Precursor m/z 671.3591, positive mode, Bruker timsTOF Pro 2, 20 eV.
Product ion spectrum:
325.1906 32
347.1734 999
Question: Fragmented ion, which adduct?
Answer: [2M+Na]+
Question: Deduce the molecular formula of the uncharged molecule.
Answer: C20H24N2O2
Question: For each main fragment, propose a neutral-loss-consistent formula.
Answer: 347.1734 C20H24N2NaO2+
